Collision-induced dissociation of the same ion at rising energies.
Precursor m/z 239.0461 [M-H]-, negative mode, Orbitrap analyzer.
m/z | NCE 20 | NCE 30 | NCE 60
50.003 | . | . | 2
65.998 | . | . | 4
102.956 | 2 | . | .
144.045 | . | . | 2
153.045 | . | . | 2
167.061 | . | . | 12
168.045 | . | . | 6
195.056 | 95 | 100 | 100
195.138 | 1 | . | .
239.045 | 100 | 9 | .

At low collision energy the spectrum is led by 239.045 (C13H7N2O3-); at high energy, 195.056 (C12H7N2O-) takes over.
{"formula": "C13H8N2O3", "smiles": "O=C(O)c1c[nH]c2c(ccc3cccnc32)c1=O", "name": "1,4-DPCA"}
